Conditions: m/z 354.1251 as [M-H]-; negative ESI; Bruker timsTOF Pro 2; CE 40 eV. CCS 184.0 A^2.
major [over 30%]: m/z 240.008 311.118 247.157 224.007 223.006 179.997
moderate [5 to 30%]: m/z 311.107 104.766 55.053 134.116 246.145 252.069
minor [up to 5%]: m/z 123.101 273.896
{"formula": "C14H21N5O4S", "smiles": "CCC(N)(CC)CNS(=O)(=O)c1cnc2c(c1)c(=O)[nH]c(=O)n2C"}
